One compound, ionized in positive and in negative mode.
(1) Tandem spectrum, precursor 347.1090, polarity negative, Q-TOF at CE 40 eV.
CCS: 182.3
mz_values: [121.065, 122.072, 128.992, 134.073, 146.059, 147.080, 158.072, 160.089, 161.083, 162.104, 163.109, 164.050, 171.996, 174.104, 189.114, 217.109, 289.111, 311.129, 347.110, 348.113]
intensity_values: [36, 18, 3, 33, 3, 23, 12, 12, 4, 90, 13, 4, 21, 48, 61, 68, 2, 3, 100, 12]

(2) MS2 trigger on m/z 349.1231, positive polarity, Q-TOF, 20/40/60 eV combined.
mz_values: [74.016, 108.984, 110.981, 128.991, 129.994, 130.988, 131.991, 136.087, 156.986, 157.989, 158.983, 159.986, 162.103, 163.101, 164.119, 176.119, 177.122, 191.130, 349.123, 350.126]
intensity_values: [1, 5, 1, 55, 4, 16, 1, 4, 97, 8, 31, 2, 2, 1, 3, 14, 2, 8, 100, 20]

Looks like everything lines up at 348.1163 from 347.1090 as [M-H]-, 348.1158 from 349.1231 as [M+H]+ neutral.
FORMULA: C17H18ClFN4O
FRAGMENTS: from the [M+H]+ precursor, 156.986 C7H3ClFO+, 136.087 C7H10N3+, 128.991 C6H3ClF+, 108.984 C6H2Cl+
SMILES: O=C(c1cc(F)cc(Cl)c1)N1CCCC(c2n[nH]c(C3CC3)n2)C1
NAME: 1-(3-chloro-5-fluorobenzoyl)-3-(5-cyclopropyl-1H-1,2,4-triazol-3-yl)piperidine
